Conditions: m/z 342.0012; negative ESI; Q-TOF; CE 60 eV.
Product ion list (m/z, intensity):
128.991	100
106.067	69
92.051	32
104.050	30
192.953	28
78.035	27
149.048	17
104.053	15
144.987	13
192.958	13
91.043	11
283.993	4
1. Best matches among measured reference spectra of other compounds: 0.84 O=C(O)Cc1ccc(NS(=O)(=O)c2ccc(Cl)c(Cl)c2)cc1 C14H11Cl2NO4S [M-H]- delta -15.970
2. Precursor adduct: [M-H]-
3. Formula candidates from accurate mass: C14H11ClFNO4S (+1.0 ppm), C10H4F3N7O2S (-4.2 ppm), C9H7Cl2N9O2 (-4.4 ppm), C14H14ClNO3S2 (-5.5 ppm), C14H12Cl2FN3S (-8.2 ppm); 109 CHNOPSFCl formulas within 10 ppm
4. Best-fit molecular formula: C14H11ClFNO4S
5. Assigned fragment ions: 128.991 C6H3ClF-; 106.067 C7H8N-; 92.051 C6H6N-
6. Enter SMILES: O=C(O)Cc1ccc(NS(=O)(=O)c2cc(F)cc(Cl)c2)cc1
